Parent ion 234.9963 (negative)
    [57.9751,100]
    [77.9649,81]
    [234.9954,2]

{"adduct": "[M-H]-", "formula": "C5H8N4O3S2", "smiles": "CC(=O)N=c1sc(S(N)(=O)=O)nn1C", "name": "methazolamide", "instrument": "Orbitrap ID-X", "collision_energy": "NCE 30"}
